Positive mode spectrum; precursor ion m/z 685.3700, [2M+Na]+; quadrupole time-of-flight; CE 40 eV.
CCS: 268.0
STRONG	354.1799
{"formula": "C18H25N3O3", "precursor_ion": "C36H50N6NaO6+", "fragments": "354.1799 C18H25N3NaO3+"}
